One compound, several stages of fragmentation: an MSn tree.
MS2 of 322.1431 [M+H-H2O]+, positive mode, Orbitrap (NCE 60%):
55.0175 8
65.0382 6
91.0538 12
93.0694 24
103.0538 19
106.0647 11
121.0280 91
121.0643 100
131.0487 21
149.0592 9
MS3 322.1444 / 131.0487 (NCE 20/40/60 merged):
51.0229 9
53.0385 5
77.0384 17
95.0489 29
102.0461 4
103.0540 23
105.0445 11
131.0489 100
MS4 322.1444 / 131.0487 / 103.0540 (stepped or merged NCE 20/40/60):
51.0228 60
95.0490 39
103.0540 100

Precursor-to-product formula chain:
C20H20NO3+, minus C11H13NO2 gives C9H7O+, minus CO gives C8H7+
{"formula": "C20H21NO4", "smiles": "CCOc1ccccc1C(=O)NCC(C)(O)c1cc2ccccc2o1", "name": "N-[2-(1-benzofuran-2-yl)-2-hydroxypropyl]-2-ethoxybenzamide"}
